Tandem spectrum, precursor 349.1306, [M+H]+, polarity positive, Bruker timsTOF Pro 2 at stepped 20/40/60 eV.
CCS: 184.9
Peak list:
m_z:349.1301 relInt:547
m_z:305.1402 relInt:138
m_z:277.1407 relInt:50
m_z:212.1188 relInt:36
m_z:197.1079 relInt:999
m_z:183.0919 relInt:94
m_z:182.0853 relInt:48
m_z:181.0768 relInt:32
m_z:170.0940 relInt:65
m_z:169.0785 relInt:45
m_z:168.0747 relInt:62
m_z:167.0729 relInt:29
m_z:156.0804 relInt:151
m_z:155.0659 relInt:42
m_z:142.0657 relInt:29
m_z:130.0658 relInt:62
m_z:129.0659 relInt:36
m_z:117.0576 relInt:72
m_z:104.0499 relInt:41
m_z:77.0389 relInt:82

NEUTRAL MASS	348.1222
PRECURSOR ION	C19H17N4O3+
FRAGMENTS	305.1402 C18H17N4O+; 197.1079 C13H13N2+; 183.0919 C12H11N2+; 182.0853 C12H10N2+; 77.0389 C6H5+
DIAGNOSTIC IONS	77.0389 = phenyl
FORMULA	C19H16N4O3
RDBE	14
GROUPS	benzene ring, furan, pyrazole
SMILES	O=c1oc(-c2ccco2)nn1Cc1nn(-c2ccccc2)c2c1CCC2
